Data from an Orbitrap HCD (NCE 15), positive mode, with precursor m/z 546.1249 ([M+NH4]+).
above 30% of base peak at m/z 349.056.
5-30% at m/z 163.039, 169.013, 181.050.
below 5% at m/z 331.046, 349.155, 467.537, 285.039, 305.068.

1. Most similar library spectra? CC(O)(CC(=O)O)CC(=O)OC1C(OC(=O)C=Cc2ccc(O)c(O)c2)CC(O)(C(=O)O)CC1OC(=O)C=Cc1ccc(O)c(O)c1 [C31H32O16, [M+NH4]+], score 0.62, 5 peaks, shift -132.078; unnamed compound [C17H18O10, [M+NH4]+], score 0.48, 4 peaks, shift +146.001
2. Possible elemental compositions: C16H22F2N6O8S2 (+0.4 ppm), C25H20O13 (+1.3 ppm), C30H16F4N2OS (-1.7 ppm); 344 CHNOPSFCl formulas within 5 ppm
3. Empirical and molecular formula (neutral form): C25H20O13
4. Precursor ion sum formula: C25H24NO13+
5. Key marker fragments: 163.039 = caffeoyl acylium
6. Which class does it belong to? Organic acids and derivatives > Carboxylic acids and derivatives > Tetracarboxylic acids and derivatives
7. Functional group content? carboxylic acid; ester; phenol; benzene ring
8. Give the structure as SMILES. O=C(C=Cc1ccc(O)c(O)c1)OC1C=C(C(=O)O)OC(C(=O)O)C1OC(=O)C=Cc1ccc(O)c(O)c1
9. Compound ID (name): (2S,3R,4R)-3,4-bis[[(E)-3-(3,4-dihydroxyphenyl)prop-2-enoyl]oxy]-3,4-dihydro-2H-pyran-2,6-dicarboxylic acid
10. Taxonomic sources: Ipomoea batatas
